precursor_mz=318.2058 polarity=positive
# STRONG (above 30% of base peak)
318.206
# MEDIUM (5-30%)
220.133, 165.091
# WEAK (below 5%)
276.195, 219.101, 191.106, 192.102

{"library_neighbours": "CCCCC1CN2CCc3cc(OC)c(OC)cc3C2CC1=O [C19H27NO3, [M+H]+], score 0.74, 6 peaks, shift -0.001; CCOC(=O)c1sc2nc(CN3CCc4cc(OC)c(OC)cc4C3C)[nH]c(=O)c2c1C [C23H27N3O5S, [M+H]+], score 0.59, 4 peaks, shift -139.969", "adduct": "[M+H]+", "candidate_formulas": "C14H28ClN5O (+0.9 ppm), C19H27NO3 (-1.8 ppm), C14H27F4NO2 (+2.3 ppm), C12H24FN7O2 (+3.1 ppm); 8 CHNOPSFCl formulas within 5 ppm", "formula": "C19H27NO3", "precursor_ion": "C19H28NO3+", "class": "Tetrahydroisoquinolines", "smiles": "COc1cc2c(cc1OC)C1CC(=O)C(CC(C)C)CN1CC2", "name": "Tetrabenazine", "instrument": "Orbitrap ID-X", "collision_energy": "NCE 20%"}
